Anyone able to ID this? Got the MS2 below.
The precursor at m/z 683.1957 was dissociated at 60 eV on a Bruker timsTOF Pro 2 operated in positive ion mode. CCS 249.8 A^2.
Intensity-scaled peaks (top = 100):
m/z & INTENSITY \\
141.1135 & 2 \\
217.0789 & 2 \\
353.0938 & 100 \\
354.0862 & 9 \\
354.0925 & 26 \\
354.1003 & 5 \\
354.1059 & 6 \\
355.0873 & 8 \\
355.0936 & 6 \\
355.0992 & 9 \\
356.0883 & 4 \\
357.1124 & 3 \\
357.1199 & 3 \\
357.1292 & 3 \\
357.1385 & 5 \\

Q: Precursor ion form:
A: [2M+Na]+
Q: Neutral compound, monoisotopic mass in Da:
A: 330.1038
Q: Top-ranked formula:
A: C17H18N2O3S
Q: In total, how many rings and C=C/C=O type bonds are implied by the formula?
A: 10
Q: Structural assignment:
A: CN(CC(=O)Nc1ccc2c(c1)Cc1ccccc1-2)S(C)(=O)=O
